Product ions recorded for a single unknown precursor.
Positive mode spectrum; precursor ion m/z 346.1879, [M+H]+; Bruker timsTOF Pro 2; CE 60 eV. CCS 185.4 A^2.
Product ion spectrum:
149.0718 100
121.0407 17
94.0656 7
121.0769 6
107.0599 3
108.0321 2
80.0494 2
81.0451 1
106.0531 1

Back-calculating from [M+H]+, 346.1879 - 1.0073 yields a neutral mass of 345.1806 Da.
Exam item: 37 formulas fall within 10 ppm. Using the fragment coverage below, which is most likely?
C17H23N5O3 +1.5 ppm, 100%
C14H24FN5O4 -1.8 ppm, 100%
C15H25F2N5S +2.2 ppm, 100%
Equal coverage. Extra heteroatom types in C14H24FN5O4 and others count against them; C17H23N5O3 stands (+1.5 ppm, RDBE 9).
Interpretation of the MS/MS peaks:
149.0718 C8H9N2O+, loss of C9H15N3O2
121.0769 C7H9N2+, loss of C10H15N3O3
121.0407 C6H5N2O+, loss of C11H19N3O2
Pretty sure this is 3-[5-(propan-2-yl)-1,3,4-oxadiazol-2-yl]-4-{4H,5H,6H,7H-pyrazolo[1,5-a]pyridine-3-carbonyl}morpholine, C17H23N5O3, SMILES CC(C)c1nnc(C2COCCN2C(=O)c2cnn3c2CCCC3)o1.
